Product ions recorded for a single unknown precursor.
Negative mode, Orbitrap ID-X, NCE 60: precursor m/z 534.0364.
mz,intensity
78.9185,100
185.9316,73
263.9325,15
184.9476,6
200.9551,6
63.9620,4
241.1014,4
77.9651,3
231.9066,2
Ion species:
[M-H]-
Formula:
C27H22BrNO4S
Best-matching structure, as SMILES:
COc1ccc(Br)cc1S(=O)(=O)NC(=O)C=Cc1ccccc1Cc1ccc2ccccc2c1
